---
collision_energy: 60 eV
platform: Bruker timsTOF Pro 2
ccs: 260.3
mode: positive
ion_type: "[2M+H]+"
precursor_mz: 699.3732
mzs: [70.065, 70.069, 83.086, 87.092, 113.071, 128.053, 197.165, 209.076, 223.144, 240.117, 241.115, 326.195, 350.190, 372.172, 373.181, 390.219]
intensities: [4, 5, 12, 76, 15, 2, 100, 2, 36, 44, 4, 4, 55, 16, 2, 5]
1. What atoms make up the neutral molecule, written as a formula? C18H27N3O2S
2. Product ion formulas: 240.117 C11H18N3OS+, 197.165 C11H21N2O+, 87.092 C4H11N2+
3. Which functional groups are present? amide; urea; pyrrolidine; thiophene
4. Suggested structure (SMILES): O=C(NCCc1cccs1)NC1CCN(C(=O)C2CCCCC2)C1
